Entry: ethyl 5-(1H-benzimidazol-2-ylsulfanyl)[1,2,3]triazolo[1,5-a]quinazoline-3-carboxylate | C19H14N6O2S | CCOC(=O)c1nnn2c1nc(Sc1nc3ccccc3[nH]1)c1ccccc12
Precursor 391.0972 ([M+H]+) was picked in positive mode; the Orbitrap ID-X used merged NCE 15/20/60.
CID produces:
129.0444 (100), 130.0398 (18), 149.0232 (41), 150.0244 (56, C7H6N2S+), 151.0322 (74, C7H7N2S+), 168.0680 (19), 169.0394 (44), 169.0760 (93), 213.0663 (18), 307.0650 (84), 319.0645 (66), 319.1021 (53), 335.0963 (40), 363.0910 (59), 391.0972 (24, C19H15N6O2S+)
